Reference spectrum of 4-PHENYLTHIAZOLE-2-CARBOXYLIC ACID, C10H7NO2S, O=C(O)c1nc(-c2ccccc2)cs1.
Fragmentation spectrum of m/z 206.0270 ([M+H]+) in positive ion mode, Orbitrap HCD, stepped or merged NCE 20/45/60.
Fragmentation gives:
206.0270[100]|160.0215[51]|89.0385[26]|116.0495[24]|133.0107[11]
151.0212[10]|159.0138[8]|102.0463[7]
